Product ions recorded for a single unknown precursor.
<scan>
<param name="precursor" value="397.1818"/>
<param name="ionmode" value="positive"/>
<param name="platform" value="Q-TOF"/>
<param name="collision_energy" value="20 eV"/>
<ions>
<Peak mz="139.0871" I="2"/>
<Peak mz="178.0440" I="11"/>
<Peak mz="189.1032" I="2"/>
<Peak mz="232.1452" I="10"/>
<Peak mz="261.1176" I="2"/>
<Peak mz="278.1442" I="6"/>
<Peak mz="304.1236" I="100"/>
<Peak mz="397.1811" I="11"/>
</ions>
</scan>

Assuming [M+H]+, subtracting the adduct gives 397.1818 - 1.0073 = 396.1745 Da for the neutral.
Taking C20H24N6OS from the 110 candidates at 10 ppm (+3.3 ppm error, RDBE 12).
Consistent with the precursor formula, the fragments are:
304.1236 C14H18N5OS+, loss of C6H7N
278.1442 C13H20N5S+, loss of C7H5NO
232.1452 C13H18N3O+, loss of C7H7N3S
178.0440 C8H8N3S+, loss of C12H17N3O
The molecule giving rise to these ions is Cn1cc(-c2csc(CN3CCC(NC(=O)Nc4ccccc4)CC3)n2)cn1 (C20H24N6OS).
